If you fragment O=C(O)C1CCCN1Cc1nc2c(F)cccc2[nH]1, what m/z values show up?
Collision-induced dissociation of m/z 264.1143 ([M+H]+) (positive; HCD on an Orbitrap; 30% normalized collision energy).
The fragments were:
70.065	159
100.075	214
116.070	123
128.070	999
137.051	32
149.051	116
218.109	251
264.114	43
